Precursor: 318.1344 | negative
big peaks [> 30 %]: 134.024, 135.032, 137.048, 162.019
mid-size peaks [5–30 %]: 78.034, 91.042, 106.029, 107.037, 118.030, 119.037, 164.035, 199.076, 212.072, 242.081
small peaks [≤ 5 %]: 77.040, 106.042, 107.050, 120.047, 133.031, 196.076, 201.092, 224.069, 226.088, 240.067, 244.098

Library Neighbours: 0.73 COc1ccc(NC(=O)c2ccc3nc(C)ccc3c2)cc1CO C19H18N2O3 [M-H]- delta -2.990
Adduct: [M-H]-
Candidate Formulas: C17H21NO5 (-0.9 ppm), C8H23FN5O5P (-1.3 ppm), C12H24F3NO3S (-3.8 ppm), C10H18FN7O4 (+3.9 ppm), C10H18F5N5O (-4.6 ppm); 36 CHNOPSFCl formulas within 10 ppm
Formula: C17H21NO5
Fragments: 164.035 C8H6NO3-; 162.019 C8H4NO3-; 137.048 C7H7NO2-; 135.032 C7H5NO2-; 134.024 C7H4NO2-; 118.030 C7H4NO-; 106.029 C6H4NO-; 78.034 C5H4N-
Smiles: CCOc1ccc(NC(=O)C2CC=CCC2C(=O)O)cc1CO
Instrument: Bruker timsTOF Pro 2
Collision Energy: 60 eV
Ccs: 194.7
